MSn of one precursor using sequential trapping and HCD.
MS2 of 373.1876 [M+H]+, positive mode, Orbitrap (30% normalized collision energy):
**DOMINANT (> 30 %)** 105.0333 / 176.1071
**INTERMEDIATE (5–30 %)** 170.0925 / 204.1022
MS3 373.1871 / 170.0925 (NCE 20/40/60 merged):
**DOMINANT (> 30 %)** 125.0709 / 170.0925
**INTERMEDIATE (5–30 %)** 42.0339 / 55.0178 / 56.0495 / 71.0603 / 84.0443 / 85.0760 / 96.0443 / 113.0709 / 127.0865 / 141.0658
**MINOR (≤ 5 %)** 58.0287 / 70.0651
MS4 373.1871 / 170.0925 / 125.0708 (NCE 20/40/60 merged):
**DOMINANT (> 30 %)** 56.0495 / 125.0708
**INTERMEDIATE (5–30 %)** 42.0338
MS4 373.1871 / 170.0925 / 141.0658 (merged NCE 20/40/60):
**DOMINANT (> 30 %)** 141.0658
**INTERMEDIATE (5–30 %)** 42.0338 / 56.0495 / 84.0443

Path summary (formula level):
C19H25N4O4+, minus C12H13NO2 gives C7H12N3O2+, minus CH3NO gives C6H9N2O+
C19H25N4O4+, minus C12H13NO2 gives C7H12N3O2+, minus CH3N gives C6H9N2O2+
Formula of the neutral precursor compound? C19H24N4O4
Best-matching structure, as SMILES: CC(C)C(NC(=O)c1ccccc1)C(=O)NCc1cc(=O)n(C)c(=O)n1C
